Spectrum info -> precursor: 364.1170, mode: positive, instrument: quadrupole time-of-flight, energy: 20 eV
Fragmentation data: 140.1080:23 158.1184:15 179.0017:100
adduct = [M+H]+
formula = C16H18ClN5O3
precursor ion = C16H19ClN5O3+
smiles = n1cn(-c2ccc(C(=O)N3CCCCC3CCC(=O)O)c(Cl)c2)nn1
